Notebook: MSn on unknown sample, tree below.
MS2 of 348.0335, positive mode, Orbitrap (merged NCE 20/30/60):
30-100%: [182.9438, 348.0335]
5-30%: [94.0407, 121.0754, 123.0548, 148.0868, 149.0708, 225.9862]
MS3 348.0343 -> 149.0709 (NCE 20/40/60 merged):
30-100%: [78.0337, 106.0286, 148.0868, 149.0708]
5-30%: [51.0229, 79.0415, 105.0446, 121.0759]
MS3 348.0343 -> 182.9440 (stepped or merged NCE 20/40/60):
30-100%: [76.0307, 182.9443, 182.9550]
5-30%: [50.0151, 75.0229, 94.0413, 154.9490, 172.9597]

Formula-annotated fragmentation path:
C15H15BrN3O2+ -(C7H6BrNO)-> C8H9N2O+
C15H15BrN3O2+ -(C8H11N3O)-> C7H4BrO+
Precursor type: [M+H]+
Molecular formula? C15H14BrN3O2
In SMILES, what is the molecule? O=C(NCCNC(=O)c1ccccc1Br)c1ccncc1
